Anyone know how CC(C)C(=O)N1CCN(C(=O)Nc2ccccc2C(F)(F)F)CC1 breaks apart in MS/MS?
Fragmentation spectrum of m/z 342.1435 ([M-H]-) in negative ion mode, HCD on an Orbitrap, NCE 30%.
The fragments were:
86.0606 26 C4H8NO-
155.1184 100 C8H15N2O-
160.0377 2 C7H5F3N-
186.0166 6
342.1428 20 C16H19F3N3O2-
